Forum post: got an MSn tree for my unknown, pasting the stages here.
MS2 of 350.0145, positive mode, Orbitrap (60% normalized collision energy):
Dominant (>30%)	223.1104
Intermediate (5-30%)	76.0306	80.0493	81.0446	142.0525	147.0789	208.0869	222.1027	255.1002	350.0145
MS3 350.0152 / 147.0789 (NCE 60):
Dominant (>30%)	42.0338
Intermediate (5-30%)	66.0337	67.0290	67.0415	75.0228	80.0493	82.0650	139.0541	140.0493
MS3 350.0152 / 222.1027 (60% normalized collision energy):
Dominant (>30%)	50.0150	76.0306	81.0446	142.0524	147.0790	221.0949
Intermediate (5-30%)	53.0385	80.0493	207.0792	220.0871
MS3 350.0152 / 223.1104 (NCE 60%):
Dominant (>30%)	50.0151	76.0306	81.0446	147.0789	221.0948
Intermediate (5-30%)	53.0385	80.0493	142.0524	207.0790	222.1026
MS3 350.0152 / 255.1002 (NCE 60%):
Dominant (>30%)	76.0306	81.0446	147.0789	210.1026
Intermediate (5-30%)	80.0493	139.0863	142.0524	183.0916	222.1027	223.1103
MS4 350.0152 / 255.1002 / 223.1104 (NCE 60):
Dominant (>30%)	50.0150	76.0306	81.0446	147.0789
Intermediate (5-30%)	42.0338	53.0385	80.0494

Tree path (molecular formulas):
C14H13IN3+, minus C6H4I gives C8H9N3+
C14H13IN3+, minus HI gives C14H12N3+
C14H13IN3+, minus I gives C14H13N3+
{"adduct": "[M+H]+", "formula": "C14H12IN3", "smiles": "Cc1cc(C)n2nc(-c3ccc(I)cc3)cc2n1"}
